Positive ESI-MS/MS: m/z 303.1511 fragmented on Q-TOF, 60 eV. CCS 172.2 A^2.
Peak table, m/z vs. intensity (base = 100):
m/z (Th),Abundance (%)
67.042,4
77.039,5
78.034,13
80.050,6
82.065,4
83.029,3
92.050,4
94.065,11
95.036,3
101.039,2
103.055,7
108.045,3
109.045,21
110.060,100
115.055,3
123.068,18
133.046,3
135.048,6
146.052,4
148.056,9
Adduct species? [M+H]+. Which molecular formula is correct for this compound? C17H19FN2O2. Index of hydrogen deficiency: 9. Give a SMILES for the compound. Cn1ccc(CN2CCOC(c3ccc(F)cc3)C2)cc1=O.
